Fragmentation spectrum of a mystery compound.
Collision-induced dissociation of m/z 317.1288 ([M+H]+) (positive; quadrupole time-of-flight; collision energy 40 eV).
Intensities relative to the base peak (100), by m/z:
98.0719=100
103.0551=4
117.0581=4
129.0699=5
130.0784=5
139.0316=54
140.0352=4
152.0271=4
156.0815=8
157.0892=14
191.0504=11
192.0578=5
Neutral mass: 316.1203. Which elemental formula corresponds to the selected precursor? C15H18ClN6+. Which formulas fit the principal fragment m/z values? 139.0316 C8H8Cl+, 103.0551 C8H7+, 98.0719 C4H8N3+. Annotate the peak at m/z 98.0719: C4H8N3+. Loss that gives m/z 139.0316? C7H10N6. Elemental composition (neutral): C15H17ClN6. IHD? 10. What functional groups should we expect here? benzene ring, aryl chloride. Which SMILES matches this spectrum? c1(C)cc(Cl)ccc1Cn1cc(Cn2nc(C)nc2C)nn1.
